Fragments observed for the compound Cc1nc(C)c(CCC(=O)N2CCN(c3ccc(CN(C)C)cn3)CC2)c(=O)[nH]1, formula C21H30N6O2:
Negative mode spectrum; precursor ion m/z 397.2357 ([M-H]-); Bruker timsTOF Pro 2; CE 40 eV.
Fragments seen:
177.067 100 C9H9N2O2-
149.072 43 C8H9N2O-
162.044 28
219.161 8 C12H19N4-
135.056 4 C7H7N2O-
397.234 3 C21H29N6O2-
